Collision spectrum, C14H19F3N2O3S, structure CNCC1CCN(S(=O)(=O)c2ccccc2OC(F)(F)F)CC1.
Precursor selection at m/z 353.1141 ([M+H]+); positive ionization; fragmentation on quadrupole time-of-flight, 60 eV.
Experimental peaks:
mz[74.0160]=8
mz[75.0238]=15
mz[82.0660]=8 <C5H8N+>
mz[83.0299]=13
mz[84.0816]=12 <C5H10N+>
mz[92.0264]=13
mz[95.0299]=100
mz[96.0814]=11 <C6H10N+>
mz[111.0245]=21
mz[123.0357]=7
mz[158.0181]=19
CCS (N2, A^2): 168.1
